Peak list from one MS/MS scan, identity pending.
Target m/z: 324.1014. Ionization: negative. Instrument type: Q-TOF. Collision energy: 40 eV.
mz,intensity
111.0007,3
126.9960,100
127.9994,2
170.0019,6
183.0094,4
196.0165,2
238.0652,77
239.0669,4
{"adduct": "[M-H]-", "formula": "C16H20ClNO4", "smiles": "CC(C)Oc1ccc(Cl)cc1C(=O)N1CCCC(C(=O)O)C1"}
